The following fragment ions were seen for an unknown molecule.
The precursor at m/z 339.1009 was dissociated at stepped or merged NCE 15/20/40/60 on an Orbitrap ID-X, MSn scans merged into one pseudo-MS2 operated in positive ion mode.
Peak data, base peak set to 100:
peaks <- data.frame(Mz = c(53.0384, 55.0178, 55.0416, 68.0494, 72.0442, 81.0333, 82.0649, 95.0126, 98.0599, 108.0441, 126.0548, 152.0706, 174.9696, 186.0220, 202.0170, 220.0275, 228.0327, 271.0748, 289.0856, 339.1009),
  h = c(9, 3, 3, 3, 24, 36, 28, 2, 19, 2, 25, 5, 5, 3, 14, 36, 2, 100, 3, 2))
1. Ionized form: [M+H]+
2. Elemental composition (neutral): C15H18N2O5S
3. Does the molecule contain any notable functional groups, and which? amide, sulfonamide, furan
4. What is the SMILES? CN(C)C(=O)c1ccc(S(=O)(=O)N(Cc2ccco2)C2CC2)o1
